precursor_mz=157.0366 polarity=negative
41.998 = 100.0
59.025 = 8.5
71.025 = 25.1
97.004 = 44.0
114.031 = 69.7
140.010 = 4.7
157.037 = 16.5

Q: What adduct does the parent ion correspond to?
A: [M-H]-
Q: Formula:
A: C4H6N4O3
Q: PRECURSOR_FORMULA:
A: C4H5N4O3-
Q: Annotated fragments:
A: 140.010 C4H2N3O3-, 114.031 C3H4N3O2-, 97.004 C3HN2O2-, 71.025 C2H3N2O-, 59.025 CH3N2O-, 41.998 CNO-
Q: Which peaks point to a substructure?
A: 41.998 = cyanate
Q: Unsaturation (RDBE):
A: 4
Q: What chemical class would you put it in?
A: Azoles / Imidazoles
Q: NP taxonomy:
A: Alkaloids > Pseudoalkaloids > Purine alkaloids
Q: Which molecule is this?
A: allantoin
Q: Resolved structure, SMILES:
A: NC(=O)NC1NC(=O)NC1=O
Q: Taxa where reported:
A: Aristolochia mollissima, Aristolochia kaempferi, Solanum lycopersicum, Rhinacanthus nasutus and 32 more
Q: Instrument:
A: Orbitrap ID-X, MSn scans merged into one pseudo-MS2
Q: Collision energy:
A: merged NCE 15/20/40/60
